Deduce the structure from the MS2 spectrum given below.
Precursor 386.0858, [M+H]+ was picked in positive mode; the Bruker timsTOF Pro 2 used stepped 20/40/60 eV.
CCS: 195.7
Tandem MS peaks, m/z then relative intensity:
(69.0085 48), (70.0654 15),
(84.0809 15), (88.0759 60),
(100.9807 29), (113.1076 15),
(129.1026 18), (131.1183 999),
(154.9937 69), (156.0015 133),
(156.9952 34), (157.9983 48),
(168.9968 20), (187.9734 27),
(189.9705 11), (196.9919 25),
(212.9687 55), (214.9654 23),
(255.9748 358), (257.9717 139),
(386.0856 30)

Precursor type [M+H]+; M(neutral) = 386.0858 - 1.0073 = 385.0785 Da.
162 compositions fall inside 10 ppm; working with C15H17ClFN5O2S (+2.5 ppm; RDBE 9).
Annotated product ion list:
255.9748 C9H4ClFN3OS+, loss of C6H14N2O
212.9687 C8H3ClFN2S+, loss of C7H15N3O2
131.1183 C6H15N2O+, loss of C9H3ClFN3OS
88.0759 C4H10NO+, loss of C11H8ClFN4OS
69.0085 C2HN2O+, loss of C13H17ClFN3OS
Cleaved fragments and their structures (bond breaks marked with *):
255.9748 *C(=O)Nc1nnc(-c2c(F)cccc2Cl)s1
212.9687 *c1nnc(-c2c(F)cccc2Cl)s1
131.1183 *N1CCN(CCO)CC1
This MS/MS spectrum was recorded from C1CN(C(=O)Nc2nnc(-c3c(F)cccc3Cl)s2)CCN1CCO, which has the formula C15H17ClFN5O2S.
